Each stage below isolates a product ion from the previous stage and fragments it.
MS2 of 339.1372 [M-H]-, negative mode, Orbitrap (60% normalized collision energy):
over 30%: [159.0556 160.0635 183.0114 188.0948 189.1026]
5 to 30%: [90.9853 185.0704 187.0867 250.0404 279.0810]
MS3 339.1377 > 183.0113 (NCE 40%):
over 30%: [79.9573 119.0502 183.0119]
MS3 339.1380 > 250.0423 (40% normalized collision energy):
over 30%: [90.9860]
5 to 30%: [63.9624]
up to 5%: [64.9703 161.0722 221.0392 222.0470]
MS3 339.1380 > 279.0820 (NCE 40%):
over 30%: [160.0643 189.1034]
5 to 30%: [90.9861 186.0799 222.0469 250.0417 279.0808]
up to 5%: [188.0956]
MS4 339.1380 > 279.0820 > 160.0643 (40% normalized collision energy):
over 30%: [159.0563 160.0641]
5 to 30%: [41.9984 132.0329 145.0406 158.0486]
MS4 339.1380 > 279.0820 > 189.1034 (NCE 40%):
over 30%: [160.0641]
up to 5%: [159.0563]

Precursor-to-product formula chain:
C16H23N2O4S- -(C8H16N2O)-> C8H7O3S-
C16H23N2O4S- -(C5H13O)-> C11H10N2O3S-
C16H23N2O4S- -(C3H8O)-> C13H15N2O3S- -(C4H7O2S)-> C9H8N2O-
C16H23N2O4S- -(C3H8O)-> C13H15N2O3S- -(C2H2O2S)-> C11H13N2O-
Q: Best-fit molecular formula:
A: C16H24N2O4S
Q: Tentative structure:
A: c12cc(NS(=O)(=O)CCOC(C)C)ccc1N(CC)C(=O)CC2
